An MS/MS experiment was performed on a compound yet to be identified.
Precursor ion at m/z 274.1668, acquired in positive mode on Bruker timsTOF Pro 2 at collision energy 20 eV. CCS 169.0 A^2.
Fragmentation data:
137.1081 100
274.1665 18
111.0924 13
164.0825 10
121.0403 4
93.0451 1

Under [M+H]+, neutral M equals 274.1668 - 1.0073 = 273.1595 Da.
10 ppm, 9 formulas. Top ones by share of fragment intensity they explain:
C6H21ClFN9 +1.0 ppm, 81%
C14H19N5O +2.1 ppm, 100%
C11H20FN5O2 -2.1 ppm, 89%
C12H24N3O2P -4.0 ppm, 89%
C13H24ClN3O -4.6 ppm, 88%
Taking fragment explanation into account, C14H19N5O ranks highest (+2.1 ppm; RDBE 8).
Interpretation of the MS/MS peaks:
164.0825 C8H10N3O+, loss of C6H10N2
137.1081 C8H13N2+, loss of C6H7N3O
121.0403 C6H5N2O+, loss of C8H15N3
111.0924 C6H11N2+, loss of C8H9N3O
Rough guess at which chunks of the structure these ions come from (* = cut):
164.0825 *C(C)NC(=O)c1cnc(C)cn1
137.1081 *C(C)c1c(C)nn(C)c1C
121.0403 *C(=O)c1cnc(C)cn1
111.0924 *c1c(C)nn(C)c1C
Spectrum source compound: Cc1cnc(C(=O)NC(C)c2c(C)nn(C)c2C)cn1, C14H19N5O.
